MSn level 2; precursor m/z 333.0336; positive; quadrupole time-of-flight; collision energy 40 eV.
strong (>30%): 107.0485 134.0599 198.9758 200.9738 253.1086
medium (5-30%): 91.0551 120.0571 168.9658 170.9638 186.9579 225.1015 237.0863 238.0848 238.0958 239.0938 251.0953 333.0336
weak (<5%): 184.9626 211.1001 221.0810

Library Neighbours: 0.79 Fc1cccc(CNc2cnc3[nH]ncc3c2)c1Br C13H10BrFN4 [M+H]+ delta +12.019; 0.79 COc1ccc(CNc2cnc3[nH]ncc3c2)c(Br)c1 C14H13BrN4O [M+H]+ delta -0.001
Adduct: [M+H]+
Formula: C14H13BrN4O
Precursor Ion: C14H14BrN4O+
Fragments: 253.1086 C14H13N4O+, 198.9758 C8H8BrO+, 134.0599 C8H8NO+, 120.0571 C6H6N3+, 107.0485 C7H7O+
Neutral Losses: BrH (hydrogen bromide) to 253.1086
Smiles: COc1ccc(Br)c(CNc2cnc3[nH]ncc3c2)c1
